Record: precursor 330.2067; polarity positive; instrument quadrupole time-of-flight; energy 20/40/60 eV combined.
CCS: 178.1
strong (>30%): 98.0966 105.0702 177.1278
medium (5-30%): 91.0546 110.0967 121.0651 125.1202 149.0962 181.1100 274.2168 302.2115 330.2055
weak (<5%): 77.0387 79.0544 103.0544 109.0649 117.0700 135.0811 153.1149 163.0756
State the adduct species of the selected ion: [M+H-NH3]+
State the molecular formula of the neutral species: C20H30N2O3
SMILES: Cc1ccc(C(C)C)c(OC(C)C(=O)N2CCC(C)CC2C(N)=O)c1
